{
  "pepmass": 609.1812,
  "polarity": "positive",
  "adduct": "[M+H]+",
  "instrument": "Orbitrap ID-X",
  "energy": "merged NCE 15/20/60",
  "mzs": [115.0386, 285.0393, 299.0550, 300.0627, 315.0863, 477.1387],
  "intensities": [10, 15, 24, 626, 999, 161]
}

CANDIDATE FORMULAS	C26H34F2O12S (0.0 ppm), C28H32O15 (-0.3 ppm), C20H39Cl2F4N4O4PS (-0.6 ppm), C17H28F4N10O8S (-1.5 ppm), C36H33ClN2OS2 (+2.7 ppm); 467 CHNOPSFCl formulas within 5 ppm
FORMULA	C28H32O15
FRAGMENTS	477.1387 C23H25O11+; 315.0863 C17H15O6+; 300.0627 C16H12O6+
NEUTRAL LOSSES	C5H8O4 (an anhydropentose) to 477.1387
RDBE	13
NP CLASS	Shikimates and Phenylpropanoids; Isoflavonoids
GROUPS	phenol; alcohol; methoxy; glycoside; benzene ring
SMILES	COc1ccc(-c2coc3cc(OC4OC(COC5OCC(O)C(O)C5O)C(O)C(O)C4O)c(OC)c(O)c3c2=O)cc1
NAME	Kakkalide
MAIN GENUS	Pueraria
